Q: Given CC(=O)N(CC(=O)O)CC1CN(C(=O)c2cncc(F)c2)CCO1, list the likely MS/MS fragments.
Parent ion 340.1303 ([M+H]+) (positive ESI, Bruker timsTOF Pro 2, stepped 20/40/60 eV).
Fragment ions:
{96.025, 17.5} <C5H3FN+>|{112.076, 2.9} <C6H10NO+>|{114.055, 8.3} <C5H8NO2+>|{124.020, 22.8} <C6H3FNO+>|{167.062, 5.4} <C8H8FN2O+>|{168.046, 13.9} <C8H7FNO2+>|{209.073, 7.1} <C10H10FN2O2+>|{223.089, 9.4} <C11H12FN2O2+>|{252.115, 21.9} <C12H15FN3O2+>|{298.121, 100.0} <C13H17FN3O4+>|{322.120, 3.7} <C15H17FN3O4+>|{340.131, 21.0} <C15H19FN3O5+>
